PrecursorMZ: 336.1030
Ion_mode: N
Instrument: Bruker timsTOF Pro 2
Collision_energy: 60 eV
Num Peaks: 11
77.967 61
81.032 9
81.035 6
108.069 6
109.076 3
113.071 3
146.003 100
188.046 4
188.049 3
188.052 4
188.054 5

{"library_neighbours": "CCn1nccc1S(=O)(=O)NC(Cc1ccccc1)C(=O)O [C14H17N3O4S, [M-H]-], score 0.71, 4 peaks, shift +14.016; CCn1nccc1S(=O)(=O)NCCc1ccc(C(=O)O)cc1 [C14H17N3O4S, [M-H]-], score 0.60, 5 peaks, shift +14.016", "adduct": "[M-H]-", "candidate_formulas": "C15H19N3O4S (+1.9 ppm), C10H14F3N7O3 (-2.2 ppm), C13H24NO5PS (-3.0 ppm), C9H21F2N3O6S (-4.9 ppm); 68 CHNOPSFCl formulas within 10 ppm", "formula": "C15H19N3O4S", "smiles": "c1c(S(=O)(=O)NCc2ccc(CC(=O)O)cc2)ncn1C(C)C", "name": "2-(4-{[1-(propan-2-yl)-1H-imidazole-4-sulfonamido]methyl}phenyl)acetic acid"}
